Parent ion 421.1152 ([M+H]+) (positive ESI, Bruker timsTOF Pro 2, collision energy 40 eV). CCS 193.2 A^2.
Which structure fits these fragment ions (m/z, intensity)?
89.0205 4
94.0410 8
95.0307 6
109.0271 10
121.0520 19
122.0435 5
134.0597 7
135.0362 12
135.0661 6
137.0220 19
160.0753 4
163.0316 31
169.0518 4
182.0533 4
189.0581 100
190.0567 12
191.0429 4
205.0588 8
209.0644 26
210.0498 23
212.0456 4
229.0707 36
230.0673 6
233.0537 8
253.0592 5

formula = C17H12F4N8O
rdbe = 14
smiles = Fc1ccc(-c2noc(C3(C(F)(F)F)CCN(c4nccn5nnnc45)C3)n2)cc1
